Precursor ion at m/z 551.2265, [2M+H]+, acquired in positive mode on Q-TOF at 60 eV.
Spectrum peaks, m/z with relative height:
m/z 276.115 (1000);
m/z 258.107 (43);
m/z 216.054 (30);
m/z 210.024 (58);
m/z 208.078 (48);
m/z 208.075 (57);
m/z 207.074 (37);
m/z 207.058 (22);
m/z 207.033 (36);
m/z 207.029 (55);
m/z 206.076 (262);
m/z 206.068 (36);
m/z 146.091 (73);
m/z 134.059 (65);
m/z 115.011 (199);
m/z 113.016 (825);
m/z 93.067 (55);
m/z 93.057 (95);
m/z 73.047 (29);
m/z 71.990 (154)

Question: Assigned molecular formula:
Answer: C14H17N3OS
Question: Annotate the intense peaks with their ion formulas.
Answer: 276.115 C14H18N3OS+; 258.107 C14H16N3S+; 206.076 C10H12N3S+; 113.016 C4H5N2S+; 93.057 C6H7N+
Question: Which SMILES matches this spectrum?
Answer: c1cc(NC(=O)C(C)C)ccc1Sc1nccn1C
